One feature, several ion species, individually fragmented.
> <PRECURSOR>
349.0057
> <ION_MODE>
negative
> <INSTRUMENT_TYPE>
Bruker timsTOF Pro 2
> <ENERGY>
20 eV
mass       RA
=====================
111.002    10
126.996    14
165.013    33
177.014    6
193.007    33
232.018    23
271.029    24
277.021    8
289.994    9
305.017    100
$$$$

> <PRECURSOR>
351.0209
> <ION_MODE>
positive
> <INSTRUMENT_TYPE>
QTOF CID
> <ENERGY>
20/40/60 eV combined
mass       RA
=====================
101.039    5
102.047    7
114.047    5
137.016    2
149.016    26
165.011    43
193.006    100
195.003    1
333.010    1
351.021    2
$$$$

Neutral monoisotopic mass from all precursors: 350.0130 from 349.0057 as [M-H]-; 350.0136 from 351.0209 as [M+H]+.
{"formula": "C15H11ClN2O4S", "fragments": "from the [M+H]+ precursor, 193.006 C10H6ClO2+, 165.011 C9H6ClO+, 149.016 C9H6Cl+, 102.047 C8H6+, 101.039 C8H5+", "smiles": "O=C(NCc1nc(C(=O)O)cs1)C1=Cc2cc(Cl)ccc2OC1", "name": "2-{[(6-chloro-2H-chromen-3-yl)formamido]methyl}-1,3-thiazole-4-carboxylic acid"}
